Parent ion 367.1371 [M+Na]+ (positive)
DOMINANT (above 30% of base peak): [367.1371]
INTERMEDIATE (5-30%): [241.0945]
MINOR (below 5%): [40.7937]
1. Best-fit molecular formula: C17H20N4O4
2. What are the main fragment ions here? 241.0945 C12H14N2NaO2+
3. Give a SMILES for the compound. COc1nccnc1OC1CCCN(C(=O)c2cccn(C)c2=O)C1
4. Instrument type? Orbitrap ID-X
5. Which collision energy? NCE 20
